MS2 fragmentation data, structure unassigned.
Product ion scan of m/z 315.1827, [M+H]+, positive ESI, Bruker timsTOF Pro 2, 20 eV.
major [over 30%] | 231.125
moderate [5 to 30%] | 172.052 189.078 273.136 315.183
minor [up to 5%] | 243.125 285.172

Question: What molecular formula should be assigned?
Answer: C17H22N4O2
Question: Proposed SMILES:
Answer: CC(C)N(C(=O)c1ncn(-c2ccccc2)n1)C1CCOCC1
